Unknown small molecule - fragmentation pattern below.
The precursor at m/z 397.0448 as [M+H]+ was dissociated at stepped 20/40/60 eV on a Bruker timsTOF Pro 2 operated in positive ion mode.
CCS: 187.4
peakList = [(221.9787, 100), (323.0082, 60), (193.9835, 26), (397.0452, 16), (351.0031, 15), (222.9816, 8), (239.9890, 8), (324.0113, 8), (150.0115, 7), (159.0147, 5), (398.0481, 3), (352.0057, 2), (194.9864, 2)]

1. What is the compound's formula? C17H17ClN2O3S2
2. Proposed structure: c1(-c2ccccc2Cl)nc(C(=O)N2CCSCC2C(=O)OCC)cs1
